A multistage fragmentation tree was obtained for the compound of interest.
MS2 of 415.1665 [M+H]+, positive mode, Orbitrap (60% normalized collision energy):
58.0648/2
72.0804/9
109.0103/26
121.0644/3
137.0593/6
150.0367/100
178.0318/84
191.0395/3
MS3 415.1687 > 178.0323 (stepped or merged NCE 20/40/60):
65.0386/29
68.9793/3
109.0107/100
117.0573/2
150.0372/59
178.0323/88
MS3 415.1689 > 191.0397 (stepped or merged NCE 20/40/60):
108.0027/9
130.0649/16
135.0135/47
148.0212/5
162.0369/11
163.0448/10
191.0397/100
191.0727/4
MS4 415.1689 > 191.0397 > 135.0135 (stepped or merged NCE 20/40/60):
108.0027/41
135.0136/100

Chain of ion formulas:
C22H27N2O4S+ -(C13H19NO3)-> C9H8NOS+
C22H27N2O4S+ -(C12H18NO3)-> C10H9NOS+ -(C3H4O)-> C7H5NS+
formula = C22H26N2O4S
name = diltiazem
smiles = COc1ccc(C2Sc3ccccc3N(CCN(C)C)C(=O)C2OC(C)=O)cc1
